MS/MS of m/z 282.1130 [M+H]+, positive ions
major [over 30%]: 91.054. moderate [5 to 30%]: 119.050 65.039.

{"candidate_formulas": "C12H18F3NOS (-1.4 ppm), C17H15NO3 (+1.9 ppm), C9H19N3O5S (+4.2 ppm), C15H12FN5 (-6.9 ppm); 27 CHNOPSFCl formulas within 10 ppm", "formula": "C17H15NO3", "smiles": "Cc1ccccc1C(=O)N1CCc2cc(C(=O)O)ccc21", "name": "1-(2-methylbenzoyl)-2,3-dihydro-1H-indole-5-carboxylic acid", "instrument": "Bruker timsTOF Pro 2", "collision_energy": "60 eV", "ccs": "165.2"}
